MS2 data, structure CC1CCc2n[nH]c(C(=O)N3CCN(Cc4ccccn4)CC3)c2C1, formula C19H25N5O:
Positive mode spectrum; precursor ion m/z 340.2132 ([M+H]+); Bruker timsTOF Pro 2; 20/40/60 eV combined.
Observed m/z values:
above 30% of base peak	163.088 [C9H11N2O+]	178.135 [C10H16N3+]	340.214 [C19H26N5O+]
5-30%	92.050 [C6H6N+]	99.092 [C5H11N2+]	121.040 [C6H5N2O+]	135.092 [C8H11N2+]	162.103 [C9H12N3+]	206.130 [C11H16N3O+]	232.145 [C13H18N3O+]
below 5%	84.068 [C4H8N2+]	91.054	93.057 [C6H7N+]	94.065 [C6H8N+]	297.172 [C17H21N4O+]	322.202 [C19H24N5+]
Ion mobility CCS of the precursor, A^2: 190.3
